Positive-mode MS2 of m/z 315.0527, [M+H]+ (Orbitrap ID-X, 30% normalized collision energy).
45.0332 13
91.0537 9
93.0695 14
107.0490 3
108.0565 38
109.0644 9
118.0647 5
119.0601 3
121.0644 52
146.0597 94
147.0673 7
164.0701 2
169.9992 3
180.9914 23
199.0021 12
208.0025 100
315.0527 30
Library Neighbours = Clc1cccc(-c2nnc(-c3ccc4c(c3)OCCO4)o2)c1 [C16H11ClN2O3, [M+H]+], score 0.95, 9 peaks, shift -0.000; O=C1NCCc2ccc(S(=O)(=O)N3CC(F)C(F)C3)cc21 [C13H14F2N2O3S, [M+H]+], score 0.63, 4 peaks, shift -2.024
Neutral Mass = 314.0449
Candidate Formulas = C8H15ClN4O5S (+0.8 ppm), C12H9F3N4OS (+1.6 ppm), C9H10F4N4O2S (-2.0 ppm), C12H12FN2O5P (-4.3 ppm); 37 CHNOPSFCl formulas within 5 ppm
Formula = C12H9F3N4OS
Smiles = Cc1cccc(OCc2nn3c(C(F)(F)F)nnc3s2)c1
Name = 6-[(3-methylphenoxy)methyl]-3-(trifluoromethyl)-[1,2,4]triazolo[3,4-b][1,3,4]thiadiazole
